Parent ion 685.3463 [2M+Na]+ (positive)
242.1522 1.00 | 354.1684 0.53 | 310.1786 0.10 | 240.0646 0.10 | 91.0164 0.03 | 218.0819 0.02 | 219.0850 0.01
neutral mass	331.1784
formula	C19H25NO4
smiles	CC1CCCC(OCc2cccc(NC(=O)C3(C(=O)O)CC3)c2)C1
name	1-[(3-{[(3-methylcyclohexyl)oxy]methyl}phenyl)carbamoyl]cyclopropane-1-carboxylic acid
instrument	Bruker timsTOF Pro 2
collision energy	60 eV
ccs	249.3
